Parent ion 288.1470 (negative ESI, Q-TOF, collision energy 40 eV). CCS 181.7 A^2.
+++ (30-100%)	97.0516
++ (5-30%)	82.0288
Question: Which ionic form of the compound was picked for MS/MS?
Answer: [M-H]-
Question: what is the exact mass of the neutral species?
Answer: 289.1539
Question: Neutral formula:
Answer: C14H19N5O2
Question: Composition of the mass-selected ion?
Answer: C14H18N5O2-
Question: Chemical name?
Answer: 1-(4-hydroxy-1-phenylbutyl)-3-(1-methyl-1H-1,2,4-triazol-5-yl)urea
Question: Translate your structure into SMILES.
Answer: n1cnn(C)c1NC(=O)NC(CCCO)c1ccccc1
